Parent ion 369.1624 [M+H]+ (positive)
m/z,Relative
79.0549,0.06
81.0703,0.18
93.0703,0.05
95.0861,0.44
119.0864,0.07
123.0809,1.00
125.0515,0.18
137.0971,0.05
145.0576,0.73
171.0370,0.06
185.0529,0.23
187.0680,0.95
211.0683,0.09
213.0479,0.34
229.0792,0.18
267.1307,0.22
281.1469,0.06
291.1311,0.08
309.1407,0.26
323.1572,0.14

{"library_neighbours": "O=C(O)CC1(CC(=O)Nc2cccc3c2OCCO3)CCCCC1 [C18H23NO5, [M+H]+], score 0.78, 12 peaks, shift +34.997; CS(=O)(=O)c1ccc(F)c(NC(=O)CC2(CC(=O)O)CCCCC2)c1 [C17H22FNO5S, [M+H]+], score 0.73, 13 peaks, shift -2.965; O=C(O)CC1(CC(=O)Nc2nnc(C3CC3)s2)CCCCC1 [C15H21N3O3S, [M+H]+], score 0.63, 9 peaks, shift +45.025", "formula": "C18H22F2N2O4", "precursor_ion": "C18H23F2N2O4+", "neutral_losses": "C2H4O2 (acetic acid) to 309.1407", "smiles": "c1(NC(C)=O)cc(NC(=O)CC2(CC(=O)O)CCCCC2)c(F)cc1F", "instrument": "Bruker timsTOF Pro 2", "collision_energy": "40 eV", "ccs": "186.8"}
